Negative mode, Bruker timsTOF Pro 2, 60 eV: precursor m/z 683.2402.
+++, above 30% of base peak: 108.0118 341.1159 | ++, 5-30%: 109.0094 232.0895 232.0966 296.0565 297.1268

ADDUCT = [2M-H]-
FORMULA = C15H22N2O5S
PRECURSOR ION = C30H43N4O10S2-
FRAGMENTS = 297.1268 C14H21N2O3S-; 108.0118 C2H6NO2S-
SMILES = CCNS(=O)(=O)C1CCN(Cc2cc(C(=O)O)ccc2OC)C1
